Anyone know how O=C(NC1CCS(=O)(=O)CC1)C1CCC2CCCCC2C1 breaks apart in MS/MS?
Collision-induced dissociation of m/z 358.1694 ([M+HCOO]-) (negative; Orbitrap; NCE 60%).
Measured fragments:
strong (>30%): 44.9977 63.9619
medium (5-30%): 61.9878 64.9697 248.2012
weak (<5%): 312.1633 180.1387 193.1591
